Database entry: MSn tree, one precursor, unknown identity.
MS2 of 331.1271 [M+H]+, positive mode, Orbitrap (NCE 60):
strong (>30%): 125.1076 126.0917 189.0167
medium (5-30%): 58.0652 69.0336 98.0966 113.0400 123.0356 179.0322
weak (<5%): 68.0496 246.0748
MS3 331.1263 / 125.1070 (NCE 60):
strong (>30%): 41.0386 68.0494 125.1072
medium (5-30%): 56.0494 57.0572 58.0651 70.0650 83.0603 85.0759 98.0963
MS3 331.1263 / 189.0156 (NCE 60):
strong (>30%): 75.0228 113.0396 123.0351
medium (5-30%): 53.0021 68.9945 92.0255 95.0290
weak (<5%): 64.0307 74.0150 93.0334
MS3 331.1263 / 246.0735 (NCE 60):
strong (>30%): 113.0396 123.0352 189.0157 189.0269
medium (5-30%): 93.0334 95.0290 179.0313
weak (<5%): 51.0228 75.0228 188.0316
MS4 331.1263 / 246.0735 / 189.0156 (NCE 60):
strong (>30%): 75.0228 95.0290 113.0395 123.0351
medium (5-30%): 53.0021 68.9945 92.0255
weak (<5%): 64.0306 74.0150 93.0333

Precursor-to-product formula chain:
C15H18F3N2O3+, minus C8H5F3O3 gives C7H13N2+
C15H18F3N2O3+, minus C7H14N2O gives C8H4F3O2+
C15H18F3N2O3+, minus C4H7NO gives C11H11F3NO2+, minus C3H7N gives C8H4F3O2+
Question: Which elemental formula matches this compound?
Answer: C15H17F3N2O3
Question: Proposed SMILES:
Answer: C(C(C)NC(=O)c1ccc(OC(F)(F)F)cc1)N1CCCC1=O
